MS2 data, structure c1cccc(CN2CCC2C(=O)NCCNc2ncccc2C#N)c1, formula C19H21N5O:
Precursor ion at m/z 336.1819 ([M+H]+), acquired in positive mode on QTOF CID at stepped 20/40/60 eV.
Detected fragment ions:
{"ms2": [[91.0547, 999], [120.0815, 48], [146.0719, 52], [146.0971, 199], [201.0779, 42], [217.1091, 23], [229.1091, 78], [293.1406, 29], [318.1724, 23], [319.1586, 28], [336.1827, 594]]}
